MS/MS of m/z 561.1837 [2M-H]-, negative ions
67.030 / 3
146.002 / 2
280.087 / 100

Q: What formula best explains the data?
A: C11H15N5O2S
Q: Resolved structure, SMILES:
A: Cc1cn2c(n1)CCC(NS(=O)(=O)c1c[nH]cn1)C2
Q: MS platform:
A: Bruker timsTOF Pro 2
Q: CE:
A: stepped 20/40/60 eV
Q: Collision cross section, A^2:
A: 230.3
